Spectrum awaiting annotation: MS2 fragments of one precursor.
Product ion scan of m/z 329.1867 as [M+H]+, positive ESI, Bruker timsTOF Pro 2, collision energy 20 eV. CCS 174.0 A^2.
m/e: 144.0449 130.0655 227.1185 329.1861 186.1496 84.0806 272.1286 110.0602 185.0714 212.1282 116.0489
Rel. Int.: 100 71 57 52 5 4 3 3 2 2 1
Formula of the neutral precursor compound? C19H24N2O3. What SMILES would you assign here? O=C(c1cccc2cc[nH]c12)N1CCC(OCC2CCCO2)CC1. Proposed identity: 7-{4-[(oxolan-2-yl)methoxy]piperidine-1-carbonyl}-1H-indole.
